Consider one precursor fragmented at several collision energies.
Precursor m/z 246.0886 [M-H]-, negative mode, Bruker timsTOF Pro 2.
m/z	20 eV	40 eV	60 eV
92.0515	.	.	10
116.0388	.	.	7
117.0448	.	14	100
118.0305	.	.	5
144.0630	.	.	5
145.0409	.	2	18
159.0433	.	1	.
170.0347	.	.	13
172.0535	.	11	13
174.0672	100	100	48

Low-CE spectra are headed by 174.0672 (C9H8N3O-); high-CE spectra are headed by 117.0448 (C7H5N2-).
FRAGMENTS	174.0672 C9H8N3O-, 172.0535 C9H6N3O-, 145.0409 C8H5N2O-, 117.0448 C7H5N2-
FORMULA	C12H13N3O3
SMILES	CN(CCC(=O)O)c1nc2ccccc2c(=O)[nH]1
